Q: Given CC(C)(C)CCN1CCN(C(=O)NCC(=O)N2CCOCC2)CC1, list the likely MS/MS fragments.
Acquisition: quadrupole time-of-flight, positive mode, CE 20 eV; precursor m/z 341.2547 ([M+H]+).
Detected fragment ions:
"ProductMz","intensity","ion"
"171.1866","100","C10H23N2+"
"226.1921","6","C12H24N3O+"
"254.1871","10","C13H24N3O2+"
"341.2557","6","C17H33N4O3+"
CCS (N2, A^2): 182.3
